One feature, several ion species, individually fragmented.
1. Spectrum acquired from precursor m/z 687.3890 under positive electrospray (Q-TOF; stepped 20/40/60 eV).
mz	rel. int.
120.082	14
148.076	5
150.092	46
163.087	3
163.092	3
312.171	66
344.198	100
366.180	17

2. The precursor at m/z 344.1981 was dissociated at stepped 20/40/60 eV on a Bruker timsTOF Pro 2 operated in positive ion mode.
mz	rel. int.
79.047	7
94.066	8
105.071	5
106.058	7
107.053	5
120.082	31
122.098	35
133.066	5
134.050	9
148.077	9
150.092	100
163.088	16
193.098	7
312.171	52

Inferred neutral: 343.1909 from 687.3890 as [2M+H]+; 343.1908 from 344.1981 as [M+H]+
1. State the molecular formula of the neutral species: C19H25N3O3
2. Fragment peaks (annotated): from the [2M+H]+ precursor, 344.198 C19H26N3O3+, 312.171 C18H22N3O2+, 150.092 C9H12NO+, 148.076 C9H10NO+, 120.082 C8H10N+
3. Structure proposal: c1cc(C(CC)NC(=O)N2CCCC2c2ccc(COC)o2)ccn1
4. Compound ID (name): 2-[5-(methoxymethyl)furan-2-yl]-N-[1-(pyridin-4-yl)propyl]pyrrolidine-1-carboxamide
